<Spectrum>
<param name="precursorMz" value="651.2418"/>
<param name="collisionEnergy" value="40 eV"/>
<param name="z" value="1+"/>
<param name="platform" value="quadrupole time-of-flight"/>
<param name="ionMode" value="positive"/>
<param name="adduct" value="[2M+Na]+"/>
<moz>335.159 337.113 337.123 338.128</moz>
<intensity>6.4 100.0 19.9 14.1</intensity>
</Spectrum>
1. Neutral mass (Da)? 314.1267
2. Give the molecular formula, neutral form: C17H18N2O4
